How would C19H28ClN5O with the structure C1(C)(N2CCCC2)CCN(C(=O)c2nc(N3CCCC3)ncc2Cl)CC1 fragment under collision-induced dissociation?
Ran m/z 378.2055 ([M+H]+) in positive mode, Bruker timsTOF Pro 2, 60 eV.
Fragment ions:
- TALL [over 30%]: 140.002 [C5H3ClN3+], 182.049 [C8H9ClN3+]
- MEDIUM [5 to 30%]: 72.081 [C4H10N+], 112.991 [C4H2ClN2+], 128.002 [C4H3ClN3+], 153.022 [C7H6ClN2+]
- SHORT [up to 5%]: 81.071 [C6H9+], 84.081 [C5H10N+], 147.080
Ion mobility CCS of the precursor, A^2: 186.4
